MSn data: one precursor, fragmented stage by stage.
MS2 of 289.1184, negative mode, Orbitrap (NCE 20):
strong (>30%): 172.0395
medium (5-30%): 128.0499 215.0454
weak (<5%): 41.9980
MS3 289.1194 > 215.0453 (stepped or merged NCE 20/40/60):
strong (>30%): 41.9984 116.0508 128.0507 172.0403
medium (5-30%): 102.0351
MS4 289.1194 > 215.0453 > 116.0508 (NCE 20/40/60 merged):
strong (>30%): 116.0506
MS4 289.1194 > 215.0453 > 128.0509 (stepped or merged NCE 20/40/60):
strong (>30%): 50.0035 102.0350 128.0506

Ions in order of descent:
C15H17N2O4- -(C4H10O)-> C11H7N2O3- -(C3HNO3)-> C8H6N-
C15H17N2O4- -(C4H10O)-> C11H7N2O3- -(C2HNO3)-> C9H6N-
{"adduct": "[M-H]-", "formula": "C15H18N2O4", "smiles": "CC(C)(C)OC(=O)NC(Cc1ccccc1C#N)C(=O)O"}
